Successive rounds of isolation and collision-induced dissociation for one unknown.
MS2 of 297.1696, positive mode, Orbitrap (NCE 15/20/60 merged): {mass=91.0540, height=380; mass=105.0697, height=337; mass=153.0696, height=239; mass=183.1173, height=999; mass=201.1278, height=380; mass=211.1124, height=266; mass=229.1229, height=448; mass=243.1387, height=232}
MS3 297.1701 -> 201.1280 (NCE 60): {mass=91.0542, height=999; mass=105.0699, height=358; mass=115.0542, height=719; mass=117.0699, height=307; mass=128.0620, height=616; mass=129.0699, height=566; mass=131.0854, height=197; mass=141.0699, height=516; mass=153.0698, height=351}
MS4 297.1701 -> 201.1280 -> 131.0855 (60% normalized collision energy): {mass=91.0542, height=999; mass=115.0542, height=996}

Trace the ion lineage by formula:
C16H25O5+ -(C2H8O4)-> C14H17O+ -(C4H6O)-> C10H11+
- Which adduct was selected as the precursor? [M+H]+
- Suggest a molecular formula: C16H24O5
- Inferred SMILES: C=CC1(C)CC(O)C(C(=C)C(=O)OC)C(O)C1C(=C)CO
- Which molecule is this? METHYL 2-[4-ETHENYL-2,6-DIHYDROXY-3-(3-HYDROXYPROP-1-EN-2-YL)-4-METHYLCYCLOHEXYL]PROP-2-ENOATE
- Known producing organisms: Centaurea aspera
